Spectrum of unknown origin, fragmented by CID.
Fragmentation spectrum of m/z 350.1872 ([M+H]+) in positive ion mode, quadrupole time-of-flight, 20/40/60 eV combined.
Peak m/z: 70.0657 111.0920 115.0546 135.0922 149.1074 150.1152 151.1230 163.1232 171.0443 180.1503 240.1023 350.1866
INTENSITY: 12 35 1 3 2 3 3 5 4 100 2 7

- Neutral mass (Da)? 349.1790
- Assign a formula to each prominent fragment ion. 180.1503 C10H18N3+; 111.0920 C6H11N2+; 70.0657 C4H8N+
- Label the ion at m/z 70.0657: C4H8N+
- The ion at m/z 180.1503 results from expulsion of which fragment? C11H6O2
- Chemical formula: C21H23N3O2
- Total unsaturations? 12
- Can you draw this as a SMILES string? Cc1nn(C)c(C)c1C1CCCN1C(=O)c1ccc2ccccc2c1O
